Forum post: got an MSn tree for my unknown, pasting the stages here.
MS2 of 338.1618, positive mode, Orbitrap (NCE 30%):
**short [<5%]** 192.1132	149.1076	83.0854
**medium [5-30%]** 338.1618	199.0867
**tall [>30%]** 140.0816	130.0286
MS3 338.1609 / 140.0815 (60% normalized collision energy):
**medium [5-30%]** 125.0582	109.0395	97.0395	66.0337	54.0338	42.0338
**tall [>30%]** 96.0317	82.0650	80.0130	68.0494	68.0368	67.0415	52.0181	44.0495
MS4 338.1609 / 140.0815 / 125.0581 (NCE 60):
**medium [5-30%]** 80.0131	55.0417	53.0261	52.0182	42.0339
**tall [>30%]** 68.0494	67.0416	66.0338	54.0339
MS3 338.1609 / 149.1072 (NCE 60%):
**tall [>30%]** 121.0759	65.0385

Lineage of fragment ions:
C18H20N5O2+, minus C12H10N2O gives C6H10N3O+, minus CH3 gives C5H7N3O+
Question: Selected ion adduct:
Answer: [M+H]+
Question: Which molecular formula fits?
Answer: C18H19N5O2
Question: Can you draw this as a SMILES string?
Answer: CN(C)c1ccc(OC2CCN(C(=O)c3cccc(C#N)c3)C2)nn1
